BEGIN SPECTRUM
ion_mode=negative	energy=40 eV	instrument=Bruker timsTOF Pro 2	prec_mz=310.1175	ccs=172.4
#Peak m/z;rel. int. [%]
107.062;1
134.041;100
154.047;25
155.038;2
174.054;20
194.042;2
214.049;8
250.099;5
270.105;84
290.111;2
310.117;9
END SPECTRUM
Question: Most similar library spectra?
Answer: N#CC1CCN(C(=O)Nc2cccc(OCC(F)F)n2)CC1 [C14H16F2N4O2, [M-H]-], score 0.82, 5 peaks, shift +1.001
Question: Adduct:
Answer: [M-H]-
Question: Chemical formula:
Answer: C15H16F3N3O
Question: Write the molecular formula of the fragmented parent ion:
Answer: C15H15F3N3O-
Question: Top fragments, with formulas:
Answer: 270.105 C15H13FN3O-, 250.099 C15H12N3O-, 214.049 C10H7F3NO-, 174.054 C8H7F3N-, 154.047 C8H6F2N-, 134.041 C8H5FN-
Question: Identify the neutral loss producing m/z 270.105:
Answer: F2H2
Question: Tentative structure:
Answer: Cc1cc(NC(=O)CCc2cnn(C)c2)ccc1C(F)(F)F
